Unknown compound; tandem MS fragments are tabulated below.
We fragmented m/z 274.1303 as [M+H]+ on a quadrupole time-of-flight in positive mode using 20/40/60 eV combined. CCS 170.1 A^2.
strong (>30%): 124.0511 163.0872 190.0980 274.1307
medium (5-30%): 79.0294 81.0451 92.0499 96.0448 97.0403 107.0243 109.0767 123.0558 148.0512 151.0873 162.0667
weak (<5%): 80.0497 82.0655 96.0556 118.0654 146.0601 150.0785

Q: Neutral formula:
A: C13H15N5O2
Q: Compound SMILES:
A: Cc1nc(C(C)(NC(=O)c2cncnc2)C2CC2)no1
Q: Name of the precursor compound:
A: N-[1-cyclopropyl-1-(5-methyl-1,2,4-oxadiazol-3-yl)ethyl]pyrimidine-5-carboxamide
